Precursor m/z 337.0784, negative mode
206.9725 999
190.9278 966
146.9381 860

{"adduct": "[M+Cl]-", "formula": "C16H18N2O2S", "instrument": "Orbitrap ID-X", "collision_energy": "15% (normalized)"}
